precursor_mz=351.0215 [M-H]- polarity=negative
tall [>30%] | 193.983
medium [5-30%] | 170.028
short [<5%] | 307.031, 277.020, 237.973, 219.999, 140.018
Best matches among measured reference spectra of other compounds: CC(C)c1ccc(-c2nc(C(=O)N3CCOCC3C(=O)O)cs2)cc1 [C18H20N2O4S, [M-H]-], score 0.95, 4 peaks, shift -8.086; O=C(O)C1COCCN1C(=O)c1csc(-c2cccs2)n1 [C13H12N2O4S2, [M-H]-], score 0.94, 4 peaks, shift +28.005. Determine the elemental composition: C15H13ClN2O4S. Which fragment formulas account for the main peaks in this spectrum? 307.031 C14H12ClN2O2S-; 193.983 C9H5ClNS-. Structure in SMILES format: O=C(O)C1COCCN1C(=O)c1csc(-c2ccc(Cl)cc2)n1. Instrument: Bruker timsTOF Pro 2. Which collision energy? 40 eV. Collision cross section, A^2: 185.7.
